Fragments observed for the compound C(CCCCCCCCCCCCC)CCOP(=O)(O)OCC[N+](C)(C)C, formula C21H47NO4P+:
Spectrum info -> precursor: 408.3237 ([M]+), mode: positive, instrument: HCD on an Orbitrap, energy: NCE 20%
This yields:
dominant at m/z 408.3242.
intermediate at m/z 60.0808 86.0964 124.9998 184.0736.
